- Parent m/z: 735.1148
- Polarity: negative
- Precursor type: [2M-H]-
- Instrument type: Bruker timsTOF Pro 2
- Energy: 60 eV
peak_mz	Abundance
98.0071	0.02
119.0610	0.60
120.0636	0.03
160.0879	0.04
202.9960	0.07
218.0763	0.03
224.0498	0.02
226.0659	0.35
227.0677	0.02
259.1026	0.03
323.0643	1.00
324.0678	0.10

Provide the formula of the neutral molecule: C14H16N4O4S2
Give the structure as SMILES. Cc1nc(S(=O)(=O)N2CCN(c3ncccc3C(=O)O)CC2)cs1
